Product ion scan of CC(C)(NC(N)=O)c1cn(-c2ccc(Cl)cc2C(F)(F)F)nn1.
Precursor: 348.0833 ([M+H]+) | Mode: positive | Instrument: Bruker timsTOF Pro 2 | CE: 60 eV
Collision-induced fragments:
SMALL PEAKS, below 5%:
177.0471, 178.0492, 219.0252, 220.0328, 225.0161, 240.0393
MID-SIZE PEAKS, 5-30%:
144.0188, 154.0659, 184.0563, 185.0637, 185.9925, 190.0454, 204.0625, 205.0702, 205.9987
BIG PEAKS, above 30% of base peak:
178.9875
